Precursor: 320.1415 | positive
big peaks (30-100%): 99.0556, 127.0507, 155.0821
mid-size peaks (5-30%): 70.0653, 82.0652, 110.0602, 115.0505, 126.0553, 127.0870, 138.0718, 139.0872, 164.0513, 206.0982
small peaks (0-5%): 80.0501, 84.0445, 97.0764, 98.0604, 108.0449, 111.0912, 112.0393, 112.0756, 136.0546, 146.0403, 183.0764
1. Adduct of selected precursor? [M+H]+
2. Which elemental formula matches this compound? C16H18FN3O3
3. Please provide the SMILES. CN1CC(=O)N(CCCC(=O)N2CCc3cccc(F)c32)C1=O
4. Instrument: Bruker timsTOF Pro 2
5. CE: 40 eV
6. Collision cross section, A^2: 170.0
